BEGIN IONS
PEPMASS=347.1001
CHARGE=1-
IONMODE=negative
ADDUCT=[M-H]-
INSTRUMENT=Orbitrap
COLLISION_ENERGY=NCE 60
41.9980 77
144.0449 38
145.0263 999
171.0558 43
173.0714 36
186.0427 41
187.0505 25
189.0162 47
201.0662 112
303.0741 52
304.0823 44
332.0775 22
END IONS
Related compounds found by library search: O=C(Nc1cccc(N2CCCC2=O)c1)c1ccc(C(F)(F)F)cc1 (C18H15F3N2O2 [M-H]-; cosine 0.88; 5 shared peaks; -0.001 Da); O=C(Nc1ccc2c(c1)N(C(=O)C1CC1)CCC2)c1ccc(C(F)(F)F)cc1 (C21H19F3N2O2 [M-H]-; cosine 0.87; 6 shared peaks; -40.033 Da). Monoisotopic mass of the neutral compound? 348.1086. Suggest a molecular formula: C18H15F3N2O2. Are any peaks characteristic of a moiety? 41.9980 = cyanate. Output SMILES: CN1C(=O)CCc2cc(NC(=O)c3ccc(C(F)(F)F)cc3)ccc21.
